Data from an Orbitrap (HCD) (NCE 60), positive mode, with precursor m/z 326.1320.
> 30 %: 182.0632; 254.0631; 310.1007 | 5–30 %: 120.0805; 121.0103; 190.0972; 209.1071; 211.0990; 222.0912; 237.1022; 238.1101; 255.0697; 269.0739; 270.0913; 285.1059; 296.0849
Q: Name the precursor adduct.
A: [M+H]+
Q: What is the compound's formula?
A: C18H19N3OS
Q: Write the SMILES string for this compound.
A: CNc1nc(-c2ccccc2)c(-c2ncc(C)c(OC)c2C)s1
